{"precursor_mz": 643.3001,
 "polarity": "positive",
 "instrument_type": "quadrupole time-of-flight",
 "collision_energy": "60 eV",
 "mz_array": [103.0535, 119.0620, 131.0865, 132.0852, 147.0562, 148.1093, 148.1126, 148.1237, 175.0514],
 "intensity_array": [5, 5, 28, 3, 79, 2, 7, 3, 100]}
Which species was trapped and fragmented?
[2M+H]+
Mass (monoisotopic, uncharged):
321.1477
From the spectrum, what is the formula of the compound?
C19H19N3O2
List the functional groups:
amide, nitrile, benzene ring, pyridine
Can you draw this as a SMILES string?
Cc1ccn(CC(=O)NCC2(c3ccccc3)CC2)c(=O)c1C#N
